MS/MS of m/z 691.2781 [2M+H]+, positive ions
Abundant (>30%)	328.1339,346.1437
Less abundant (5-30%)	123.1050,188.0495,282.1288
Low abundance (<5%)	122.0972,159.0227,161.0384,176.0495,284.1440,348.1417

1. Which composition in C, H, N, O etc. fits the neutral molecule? C14H23N3O5S
2. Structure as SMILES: CCn1cnc(S(=O)(=O)N2CCC(O)(C(C)(C)C(=O)O)CC2)c1
3. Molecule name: 2-{1-[(1-ethyl-1H-imidazol-4-yl)sulfonyl]-4-hydroxypiperidin-4-yl}-2-methylpropanoic acid
4. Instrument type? Bruker timsTOF Pro 2
5. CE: stepped 20/40/60 eV
6. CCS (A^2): 248.2
